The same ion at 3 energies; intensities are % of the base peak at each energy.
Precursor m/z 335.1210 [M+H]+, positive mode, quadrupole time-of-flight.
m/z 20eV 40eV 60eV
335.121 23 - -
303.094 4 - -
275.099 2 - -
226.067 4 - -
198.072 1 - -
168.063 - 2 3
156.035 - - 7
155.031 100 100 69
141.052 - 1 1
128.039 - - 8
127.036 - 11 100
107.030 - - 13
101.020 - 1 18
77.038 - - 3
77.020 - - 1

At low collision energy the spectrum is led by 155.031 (C8H5F2O+); at high energy, 127.036 (C7H5F2+) takes over.
1. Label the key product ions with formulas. 155.031 C8H5F2O+; 127.036 C7H5F2+; 107.030 C7H4F+
2. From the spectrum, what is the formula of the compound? C17H16F2N2O3
3. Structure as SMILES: COC(=O)CN(C(=O)c1cc(C)c(F)cc1F)c1cccc(C)n1
4. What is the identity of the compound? methyl 2-[1-(2,4-difluoro-5-methylphenyl)-N-(6-methylpyridin-2-yl)formamido]acetate
